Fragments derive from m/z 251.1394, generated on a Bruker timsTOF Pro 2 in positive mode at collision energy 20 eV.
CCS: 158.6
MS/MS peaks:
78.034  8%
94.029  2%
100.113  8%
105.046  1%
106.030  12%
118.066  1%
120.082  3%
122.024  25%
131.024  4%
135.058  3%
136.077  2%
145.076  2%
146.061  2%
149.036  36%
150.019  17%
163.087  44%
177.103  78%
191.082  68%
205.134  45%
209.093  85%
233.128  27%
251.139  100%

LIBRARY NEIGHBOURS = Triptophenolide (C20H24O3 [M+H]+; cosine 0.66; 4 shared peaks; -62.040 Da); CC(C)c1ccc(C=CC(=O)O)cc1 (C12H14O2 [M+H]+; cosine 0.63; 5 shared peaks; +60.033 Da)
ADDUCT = [M+H]+
CANDIDATE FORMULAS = C13H18N2O3 (+1.5 ppm), C11H20F2N2S (+2.4 ppm), C8H19ClN6O (+4.9 ppm), C11H23O4P (-5.1 ppm); 10 CHNOPSFCl formulas within 10 ppm
FORMULA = C13H18N2O3
PRECURSOR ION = C13H19N2O3+
FRAGMENTS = 233.128 C13H17N2O2+; 209.093 C10H13N2O3+; 205.134 C12H17N2O+; 191.082 C10H11N2O2+; 177.103 C10H13N2O+; 163.087 C9H11N2O+; 149.036 C7H5N2O2+; 122.024 C6H4NO2+
SMILES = CCCN(CCC)C(=O)c1cccc(C(=O)O)n1
